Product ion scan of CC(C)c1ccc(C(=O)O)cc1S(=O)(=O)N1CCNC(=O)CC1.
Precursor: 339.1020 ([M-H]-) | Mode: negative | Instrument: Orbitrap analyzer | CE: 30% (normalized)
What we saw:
41.998	14
113.072	15
177.033	31
183.048	7
198.059	100
267.080	8
295.112	94
339.101	19
